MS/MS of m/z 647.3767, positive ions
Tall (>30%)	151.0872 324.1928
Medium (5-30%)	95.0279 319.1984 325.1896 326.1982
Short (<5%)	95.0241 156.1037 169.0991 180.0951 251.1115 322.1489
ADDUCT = [2M+H]+
FORMULA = C16H25N3O4
FRAGMENTS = 324.1928 C16H26N3O4+, 151.0872 C8H11N2O+, 95.0241 C4H3N2O+
GROUPS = carboxylic acid, amide, pyrazole
NAME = 3-[1-(1-tert-butyl-1H-pyrazol-4-yl)-N-(oxan-4-yl)formamido]propanoic acid
SMILES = CC(C)(C)n1cc(C(=O)N(CCC(=O)O)C2CCOCC2)cn1
INSTRUMENT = Bruker timsTOF Pro 2
COLLISION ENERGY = 40 eV
CCS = 251.7
